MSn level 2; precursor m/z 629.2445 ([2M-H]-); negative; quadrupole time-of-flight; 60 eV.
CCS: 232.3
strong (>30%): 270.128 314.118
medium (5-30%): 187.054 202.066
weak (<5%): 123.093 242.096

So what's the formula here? C13H21N3O4S. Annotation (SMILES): CCn1nc(C)c(S(=O)(=O)N2CCC(C(=O)O)CC2)c1C.
